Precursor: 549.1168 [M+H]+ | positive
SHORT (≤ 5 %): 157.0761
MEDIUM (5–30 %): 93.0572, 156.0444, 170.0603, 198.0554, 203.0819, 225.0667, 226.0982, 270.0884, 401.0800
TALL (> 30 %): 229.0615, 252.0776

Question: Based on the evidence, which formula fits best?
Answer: C23H16F8N4O3
Question: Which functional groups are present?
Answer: amide; urea; benzene ring; pyridine; trifluoromethyl; aryl fluoride
Question: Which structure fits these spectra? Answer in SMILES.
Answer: CNC(=O)c1cc(Oc2ccc(NC(=O)Nc3cc(C(F)(C(F)(F)F)C(F)(F)F)ccc3F)cc2)ccn1
Question: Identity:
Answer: APS6-45
Question: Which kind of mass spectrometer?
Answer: Orbitrap ID-X
Question: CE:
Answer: NCE 60%
